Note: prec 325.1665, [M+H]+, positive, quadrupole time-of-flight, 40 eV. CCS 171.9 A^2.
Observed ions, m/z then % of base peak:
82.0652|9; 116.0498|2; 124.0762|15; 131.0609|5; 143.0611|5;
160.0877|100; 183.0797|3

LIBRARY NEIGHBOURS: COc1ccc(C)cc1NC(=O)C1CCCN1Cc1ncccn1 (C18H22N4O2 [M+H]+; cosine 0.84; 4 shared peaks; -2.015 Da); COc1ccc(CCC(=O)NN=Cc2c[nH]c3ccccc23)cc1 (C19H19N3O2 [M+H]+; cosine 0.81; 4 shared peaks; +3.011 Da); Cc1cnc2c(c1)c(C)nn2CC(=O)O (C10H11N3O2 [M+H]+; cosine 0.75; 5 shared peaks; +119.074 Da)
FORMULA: C18H20N4O2
SMILES: Cc1noc(C)c1C(C)CC(=O)Nc1ccccc1-c1ncc[nH]1
NAME: 3-(3,5-dimethyl-1,2-oxazol-4-yl)-N-[2-(1H-imidazol-2-yl)phenyl]butanamide
